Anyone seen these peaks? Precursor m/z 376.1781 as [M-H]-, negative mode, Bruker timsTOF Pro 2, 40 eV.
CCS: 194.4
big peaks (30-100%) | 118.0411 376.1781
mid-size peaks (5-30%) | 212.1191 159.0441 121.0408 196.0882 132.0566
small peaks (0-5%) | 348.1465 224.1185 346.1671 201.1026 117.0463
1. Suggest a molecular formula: C21H23N5O2
2. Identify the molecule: rac-2-{[(2R,3S)-2-[1-(pyridine-4-carbonyl)piperidin-4-yl]oxolan-3-yl]amino}pyridine-3-carbonitrile
3. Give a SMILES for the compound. C1CC(C2OCCC2Nc2ncccc2C#N)CCN1C(=O)c1ccncc1
